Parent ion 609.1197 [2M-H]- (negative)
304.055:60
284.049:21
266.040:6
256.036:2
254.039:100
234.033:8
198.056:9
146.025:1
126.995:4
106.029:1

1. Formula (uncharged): C13H14ClF2NO3
2. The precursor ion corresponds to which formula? C26H27Cl2F4N2O6-
3. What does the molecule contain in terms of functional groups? amide, phenol, alcohol, benzene ring, piperidine, aryl chloride
4. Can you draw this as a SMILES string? O=C(c1cc(O)ccc1Cl)N1CCC(F)(F)C(CO)C1
5. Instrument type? Bruker timsTOF Pro 2
6. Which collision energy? 60 eV
7. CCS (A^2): 224.3
